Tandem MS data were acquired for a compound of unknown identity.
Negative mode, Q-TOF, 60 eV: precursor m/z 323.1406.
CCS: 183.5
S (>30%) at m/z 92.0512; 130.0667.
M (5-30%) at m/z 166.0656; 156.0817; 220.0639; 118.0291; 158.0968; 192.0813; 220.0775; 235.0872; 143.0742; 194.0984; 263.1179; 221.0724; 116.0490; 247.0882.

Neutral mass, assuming [M-H]-: 323.1406 + 1.0073 = 324.1479 Da.
formula_candidates=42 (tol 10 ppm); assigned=C19H20N2O3; error=+1.5 ppm; rdbe=11
Consistent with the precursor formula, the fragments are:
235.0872 C15H11N2O-, loss of C4H8O2
220.0775 C15H10NO-, loss of C4H9NO2
220.0639 C14H8N2O-, loss of C5H11O2
158.0968 C11H12N-, loss of C8H7NO3
156.0817 C11H10N-, loss of C8H9NO3
143.0742 C10H9N-, loss of C9H10NO3
130.0667 C9H8N-, loss of C10H11NO3
118.0291 C7H4NO-, loss of C12H15NO2
92.0512 C6H6N-, loss of C13H13NO3
It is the C19H20N2O3 compound drawn as c1ccc2c(c1)N(C(=O)c1cncc(C(=O)O)c1C)CCCC2C.
